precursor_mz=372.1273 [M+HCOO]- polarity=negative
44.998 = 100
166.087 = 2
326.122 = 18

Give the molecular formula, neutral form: C19H21NO2S
Determine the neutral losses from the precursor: CH2O2 (formic acid from the adduct) to 326.122
What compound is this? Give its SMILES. O=C(NCC(O)c1ccc(-c2cccs2)cc1)C1CC=CCC1
Which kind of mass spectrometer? Orbitrap ID-X
Collision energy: 20% (normalized)
